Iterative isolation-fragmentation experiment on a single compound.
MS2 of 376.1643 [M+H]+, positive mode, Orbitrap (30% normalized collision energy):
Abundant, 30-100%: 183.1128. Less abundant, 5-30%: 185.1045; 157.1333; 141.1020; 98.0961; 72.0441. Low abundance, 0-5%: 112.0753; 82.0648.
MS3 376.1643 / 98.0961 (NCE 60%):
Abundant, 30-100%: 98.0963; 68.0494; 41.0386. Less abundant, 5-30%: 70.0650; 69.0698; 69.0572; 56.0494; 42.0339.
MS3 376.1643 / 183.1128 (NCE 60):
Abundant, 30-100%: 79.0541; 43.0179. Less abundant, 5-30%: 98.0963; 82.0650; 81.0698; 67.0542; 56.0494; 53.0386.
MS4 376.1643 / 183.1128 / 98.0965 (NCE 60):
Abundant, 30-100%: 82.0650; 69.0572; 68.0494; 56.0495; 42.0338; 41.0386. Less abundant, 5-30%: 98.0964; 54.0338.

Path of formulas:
C17H22F4N3O2+, minus C11H10F4N2O2 gives C6H12N+
C17H22F4N3O2+, minus C8H7F4N gives C9H15N2O2+, minus C3H3NO2 gives C6H12N+
What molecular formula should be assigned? C17H21F4N3O2
Elucidated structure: CC(=O)NCC1CCN(C(=O)NCc2ccc(F)cc2C(F)(F)F)CC1
